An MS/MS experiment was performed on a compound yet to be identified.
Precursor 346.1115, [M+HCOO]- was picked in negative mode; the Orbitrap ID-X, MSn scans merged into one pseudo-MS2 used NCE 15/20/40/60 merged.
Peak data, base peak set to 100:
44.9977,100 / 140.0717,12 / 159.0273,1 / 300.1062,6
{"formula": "C17H19NO2S", "smiles": "O=C(CC1CC1)NCC(O)c1ccc(-c2cccs2)cc1"}
